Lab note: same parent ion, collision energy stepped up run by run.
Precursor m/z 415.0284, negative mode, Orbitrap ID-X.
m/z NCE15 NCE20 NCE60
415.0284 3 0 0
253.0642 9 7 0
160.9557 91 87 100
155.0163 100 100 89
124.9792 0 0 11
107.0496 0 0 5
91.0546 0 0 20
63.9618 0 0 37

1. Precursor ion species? [M-H]-
2. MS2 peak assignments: 91.0546 C7H7-; 63.9618 O2S-
3. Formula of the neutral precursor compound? C17H18Cl2N2O4S
4. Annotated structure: Cc1ccc(S(=O)(=O)NNC(=O)CCCOc2ccc(Cl)cc2Cl)cc1
